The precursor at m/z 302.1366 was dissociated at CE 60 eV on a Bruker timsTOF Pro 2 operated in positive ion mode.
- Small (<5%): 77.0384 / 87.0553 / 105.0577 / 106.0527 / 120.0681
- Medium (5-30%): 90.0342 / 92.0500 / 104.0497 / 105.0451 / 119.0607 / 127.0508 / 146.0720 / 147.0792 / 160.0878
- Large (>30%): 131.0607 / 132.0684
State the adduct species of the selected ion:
[M+H]+
Anyone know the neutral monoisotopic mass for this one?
301.1287
State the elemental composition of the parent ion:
C13H16N7O2+
Formula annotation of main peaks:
160.0878 C9H10N3+, 146.0720 C8H8N3+, 132.0684 C8H8N2+, 131.0607 C8H7N2+, 92.0500 C6H6N+
Assign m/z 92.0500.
C6H6N+
Name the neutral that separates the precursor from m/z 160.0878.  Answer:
C4H6N4O2
Identify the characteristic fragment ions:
77.0384 = phenyl
Assigned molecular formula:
C13H15N7O2
What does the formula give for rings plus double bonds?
10
Please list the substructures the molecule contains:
amide; aniline nitrogen; urea; benzene ring
Write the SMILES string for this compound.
Cc1nnnn1-c1cccc(NCC(=O)N2CCNC2=O)c1
Molecule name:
1-(2-{[3-(5-methyl-1H-1,2,3,4-tetrazol-1-yl)phenyl]amino}acetyl)imidazolidin-2-one
